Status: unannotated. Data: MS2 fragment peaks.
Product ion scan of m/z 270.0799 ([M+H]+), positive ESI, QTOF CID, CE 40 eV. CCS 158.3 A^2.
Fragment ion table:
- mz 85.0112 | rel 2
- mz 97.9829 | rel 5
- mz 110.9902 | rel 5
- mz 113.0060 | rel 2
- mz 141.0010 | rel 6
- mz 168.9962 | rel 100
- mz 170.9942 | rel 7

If [M+H]+ is correct, the neutral compound is 270.0799 - 1.0073 = 269.0726 Da.
Within 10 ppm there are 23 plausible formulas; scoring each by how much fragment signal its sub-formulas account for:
C12H15NO4S +1.7 ppm, 91%
C10H17F2NOS2 +2.5 ppm, 82%
C7H16ClN5O2S +4.8 ppm, 85%
C10H12FN5OS -7.6 ppm, 7%
C12H15NO4S accounts for the largest share of fragment intensity and is selected (+1.7 ppm, RDBE 6).
Interpretation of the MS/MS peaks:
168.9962 C7H5O3S+, loss of C5H11NO
141.0010 C6H5O2S+, loss of C6H11NO2
110.9902 C5H3OS+, loss of C7H13NO3
97.9829 C4H2OS+, loss of C8H14NO3
Structural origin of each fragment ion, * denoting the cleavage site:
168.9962 *C(=O)c1ccc(C(=O)OC)s1
141.0010 *c1ccc(C(=O)OC)s1
This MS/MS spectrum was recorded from COC(=O)c1ccc(C(=O)NC2CCOC2C)s1, which has the formula C12H15NO4S.
